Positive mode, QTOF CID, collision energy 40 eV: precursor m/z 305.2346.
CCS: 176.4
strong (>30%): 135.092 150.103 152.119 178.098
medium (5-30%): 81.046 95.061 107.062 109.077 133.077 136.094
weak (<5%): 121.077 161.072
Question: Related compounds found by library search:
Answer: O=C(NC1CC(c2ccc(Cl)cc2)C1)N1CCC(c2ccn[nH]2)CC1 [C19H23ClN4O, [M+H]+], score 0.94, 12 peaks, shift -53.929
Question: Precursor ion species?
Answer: [M+H]+
Question: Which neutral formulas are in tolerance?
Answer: C14H29FN4O2 (-0.4 ppm), C15H33N2O2P (-2.1 ppm), C17H28N4O (+3.3 ppm), C16H32O5 (+7.7 ppm), C14H32N4OS (-7.8 ppm); 8 CHNOPSFCl formulas within 10 ppm
Question: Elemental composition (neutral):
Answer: C17H28N4O
Question: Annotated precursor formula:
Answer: C17H29N4O+
Question: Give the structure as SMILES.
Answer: CC1CCCCC1CNC(=O)N1CCC(c2ccn[nH]2)CC1
Question: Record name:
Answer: N-[(2-methylcyclohexyl)methyl]-4-(1H-pyrazol-5-yl)piperidine-1-carboxamide
